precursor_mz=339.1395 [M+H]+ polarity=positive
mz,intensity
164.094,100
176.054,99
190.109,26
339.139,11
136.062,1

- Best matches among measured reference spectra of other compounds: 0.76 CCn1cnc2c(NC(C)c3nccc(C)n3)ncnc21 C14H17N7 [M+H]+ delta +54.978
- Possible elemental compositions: C17H18N6S (+2.5 ppm), C11H20F2N6O2S (-4.2 ppm), C9H14F4N10 (-5.0 ppm), C16H22N2O4S (+6.5 ppm); 64 CHNOPSFCl formulas within 10 ppm
- Formula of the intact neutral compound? C17H18N6S
- Precursor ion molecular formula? C17H19N6S+
- how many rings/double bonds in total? 12
- Which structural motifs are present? benzene ring, imidazole, thiazole, pyrimidine
- Canonical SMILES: CCn1cnc2c(NC(C)Cc3nc4ccccc4s3)ncnc21
- Which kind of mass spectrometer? Bruker timsTOF Pro 2
- CE: 20 eV
- Collision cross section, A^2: 179.9
